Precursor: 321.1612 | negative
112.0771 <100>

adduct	[M-H]-
neutral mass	322.1681
candidate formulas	C11H24FN6O2P (+0.7 ppm), C20H22N2O2 (+1.1 ppm), C17H23FN2O3 (-2.5 ppm); 28 CHNOPSFCl formulas within 10 ppm
formula	C20H22N2O2
groups	amide; benzene ring
smiles	O=C(Nc1ccccc1)c1ccc(CNC(=O)C2CCCC2)cc1
name	4-[(cyclopentylformamido)methyl]-N-phenylbenzamide
instrument	Bruker timsTOF Pro 2
collision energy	60 eV
ccs	195.0
